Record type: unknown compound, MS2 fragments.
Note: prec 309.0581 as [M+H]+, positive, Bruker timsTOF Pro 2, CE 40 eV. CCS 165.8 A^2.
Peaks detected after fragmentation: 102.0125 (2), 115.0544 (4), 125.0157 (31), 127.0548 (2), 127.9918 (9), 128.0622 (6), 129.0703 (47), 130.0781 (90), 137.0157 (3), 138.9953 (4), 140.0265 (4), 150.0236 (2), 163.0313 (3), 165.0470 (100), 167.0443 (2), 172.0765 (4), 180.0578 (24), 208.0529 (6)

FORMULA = C13H13ClN4OS
GROUPS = urea; benzene ring; pyrrolidine; aryl chloride
SMILES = O=C(Nc1cnns1)N1CCCC1c1ccccc1Cl
